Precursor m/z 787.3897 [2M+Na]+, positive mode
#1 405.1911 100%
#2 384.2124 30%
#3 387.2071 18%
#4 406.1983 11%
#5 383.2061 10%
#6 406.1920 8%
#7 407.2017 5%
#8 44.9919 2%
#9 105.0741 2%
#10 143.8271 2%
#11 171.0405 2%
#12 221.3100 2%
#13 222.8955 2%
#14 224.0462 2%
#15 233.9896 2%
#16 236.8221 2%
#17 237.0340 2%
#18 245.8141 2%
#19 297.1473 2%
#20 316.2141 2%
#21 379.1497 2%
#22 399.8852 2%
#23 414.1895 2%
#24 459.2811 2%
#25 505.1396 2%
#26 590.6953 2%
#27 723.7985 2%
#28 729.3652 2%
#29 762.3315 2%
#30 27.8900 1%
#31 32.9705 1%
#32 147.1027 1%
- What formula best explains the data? C21H26N4O3
- State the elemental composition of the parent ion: C42H52N8NaO6+
- What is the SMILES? CN1CCN(C(=O)Cc2cccc(NC(=O)c3coc(C4CCC4)n3)c2)CC1
- Which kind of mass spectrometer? Bruker timsTOF Pro 2
- Energy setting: 40 eV
- Collision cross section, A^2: 275.8
